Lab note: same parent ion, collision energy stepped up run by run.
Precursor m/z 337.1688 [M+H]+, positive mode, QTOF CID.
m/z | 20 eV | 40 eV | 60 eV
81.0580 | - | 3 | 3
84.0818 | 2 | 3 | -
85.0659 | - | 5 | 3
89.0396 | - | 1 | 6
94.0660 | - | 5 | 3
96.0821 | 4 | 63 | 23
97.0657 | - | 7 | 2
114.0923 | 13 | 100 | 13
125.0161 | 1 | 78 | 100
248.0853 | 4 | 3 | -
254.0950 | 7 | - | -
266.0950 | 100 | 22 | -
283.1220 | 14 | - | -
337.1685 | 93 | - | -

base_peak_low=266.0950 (C14H17ClNO2+); base_peak_high=125.0161 (C7H6Cl+)
1. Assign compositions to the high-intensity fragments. 283.1220 C14H20ClN2O2+; 266.0950 C14H17ClNO2+; 125.0161 C7H6Cl+; 114.0923 C6H12NO+; 96.0821 C6H10N+
2. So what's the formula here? C18H25ClN2O2
3. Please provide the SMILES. O=C(Cc1ccc(Cl)cc1)N1CCC(CO)(NCC2CC2)CC1
